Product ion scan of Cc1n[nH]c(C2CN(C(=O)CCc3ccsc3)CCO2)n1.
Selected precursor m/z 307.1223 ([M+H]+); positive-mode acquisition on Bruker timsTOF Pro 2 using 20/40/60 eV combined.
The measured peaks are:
m_z:97.0110, rel:39 / m_z:98.0716, rel:14
m_z:111.0269, rel:14 / m_z:126.0667, rel:19
m_z:169.1093, rel:89 / m_z:224.0749, rel:6
m_z:236.0860, rel:6 / m_z:307.1238, rel:100
